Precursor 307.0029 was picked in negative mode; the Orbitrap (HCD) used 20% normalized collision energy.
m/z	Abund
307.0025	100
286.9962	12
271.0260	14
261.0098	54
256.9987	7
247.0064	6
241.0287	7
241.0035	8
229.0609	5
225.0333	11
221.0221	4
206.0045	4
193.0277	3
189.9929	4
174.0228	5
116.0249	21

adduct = [M-H]-
neutral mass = 308.0112
formula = C12H6ClFN4O3
fragments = 271.0260 C12H4FN4O3-; 261.0098 C12H5ClFN3O-; 116.0249 C6H2N3-
rdbe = 11
smiles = O=[N+]([O-])c1c(Nc2cc(F)cc(Cl)c2)ccc2nonc12
